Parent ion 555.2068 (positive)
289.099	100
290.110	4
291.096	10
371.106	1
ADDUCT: [2M+Na]+
FORMULA: C13H18N2O2S
INSTRUMENT: Bruker timsTOF Pro 2
COLLISION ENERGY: 20 eV
CCS: 223.1
